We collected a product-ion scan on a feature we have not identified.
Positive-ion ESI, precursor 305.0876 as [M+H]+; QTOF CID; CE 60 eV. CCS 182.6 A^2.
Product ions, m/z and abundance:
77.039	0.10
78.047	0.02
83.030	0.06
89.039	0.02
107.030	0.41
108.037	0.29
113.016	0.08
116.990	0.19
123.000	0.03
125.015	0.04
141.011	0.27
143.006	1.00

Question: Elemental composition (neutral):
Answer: C13H15ClF2N2O2
Question: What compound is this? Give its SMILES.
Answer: O=C1CCC(NCc2cc(Cl)ccc2OC(F)F)CN1
